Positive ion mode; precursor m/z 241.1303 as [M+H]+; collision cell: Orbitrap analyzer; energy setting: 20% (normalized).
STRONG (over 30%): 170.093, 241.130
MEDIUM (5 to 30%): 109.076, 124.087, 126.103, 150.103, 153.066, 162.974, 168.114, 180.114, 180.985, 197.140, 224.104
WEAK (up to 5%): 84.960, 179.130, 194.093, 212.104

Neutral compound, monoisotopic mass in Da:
240.1222
Parent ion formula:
C10H17N4O3+
Top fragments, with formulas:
170.093 C7H12N3O2+; 126.103 C6H12N3+; 109.076 C6H9N2+
Calculated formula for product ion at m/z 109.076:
C6H9N2+
Loss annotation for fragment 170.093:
C3H5NO
Which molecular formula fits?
C10H16N4O3
What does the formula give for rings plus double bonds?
5
Chemical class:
Peptidomimetics / Hybrid peptides
To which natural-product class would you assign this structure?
Amino acids and Peptides / Small peptides
Substructures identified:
carboxylic acid; amide; primary amine; imidazole
Identify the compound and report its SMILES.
Cn1cncc1CC(NC(=O)CCN)C(=O)O
Assigned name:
Anserine
Where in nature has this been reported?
Pyropia yezoensis, Caenorhabditis elegans
